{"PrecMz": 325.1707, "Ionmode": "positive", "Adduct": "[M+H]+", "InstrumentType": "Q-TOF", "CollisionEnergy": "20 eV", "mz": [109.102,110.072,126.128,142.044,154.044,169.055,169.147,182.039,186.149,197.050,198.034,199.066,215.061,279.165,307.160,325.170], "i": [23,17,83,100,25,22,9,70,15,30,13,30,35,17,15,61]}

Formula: C15H24N4O2S
Name: 2-[(5-cyclopropyl-1H-1,2,4-triazol-3-yl)sulfinyl]-N-(2,3-dimethylcyclohexyl)acetamide
Smiles: CC1CCCC(NC(=O)C[S+]([O-])c2n[nH]c(C3CC3)n2)C1C
